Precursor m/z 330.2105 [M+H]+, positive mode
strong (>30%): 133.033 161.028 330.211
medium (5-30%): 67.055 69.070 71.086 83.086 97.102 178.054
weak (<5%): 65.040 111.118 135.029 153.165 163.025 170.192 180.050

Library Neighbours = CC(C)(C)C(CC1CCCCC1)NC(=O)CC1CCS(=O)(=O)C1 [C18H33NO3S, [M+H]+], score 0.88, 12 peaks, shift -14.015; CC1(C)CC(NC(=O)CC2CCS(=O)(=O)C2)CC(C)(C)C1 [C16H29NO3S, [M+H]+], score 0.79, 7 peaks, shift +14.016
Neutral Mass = 329.2025
Formula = C17H31NO3S
Fragments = 161.028 C6H9O3S+; 133.033 C5H9O2S+; 97.102 C7H13+
Smiles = CCC(C)(C)C1CCC(NC(=O)C2CCS(=O)(=O)CC2)CC1
Instrument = Bruker timsTOF Pro 2
Collision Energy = 20/40/60 eV combined
Ccs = 188.6
